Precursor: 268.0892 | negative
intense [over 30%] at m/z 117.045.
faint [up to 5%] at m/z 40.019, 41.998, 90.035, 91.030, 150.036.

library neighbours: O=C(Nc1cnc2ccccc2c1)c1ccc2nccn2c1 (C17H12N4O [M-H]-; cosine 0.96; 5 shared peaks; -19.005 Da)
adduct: [M-H]-
neutral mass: 269.0964
formula: C15H12FN3O
diagnostic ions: 41.998 = cyanate
smiles: Cc1cc(F)ccc1NC(=O)c1ccc2nccn2c1
instrument: Orbitrap ID-X
collision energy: NCE 60%
